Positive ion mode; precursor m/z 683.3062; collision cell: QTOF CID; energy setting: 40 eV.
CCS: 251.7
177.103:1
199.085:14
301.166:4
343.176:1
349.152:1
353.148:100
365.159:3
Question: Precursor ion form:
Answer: [2M+Na]+
Question: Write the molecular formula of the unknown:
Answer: C18H22N2O4
Question: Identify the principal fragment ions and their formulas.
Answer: 353.148 C18H22N2NaO4+, 199.085 C10H12N2NaO+
Question: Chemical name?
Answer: 1-({[3-(2-oxopyrrolidin-1-yl)phenyl]carbamoyl}methyl)cyclopentane-1-carboxylic acid
Question: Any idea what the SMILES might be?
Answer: O=C(CC1(C(=O)O)CCCC1)Nc1cccc(N2CCCC2=O)c1
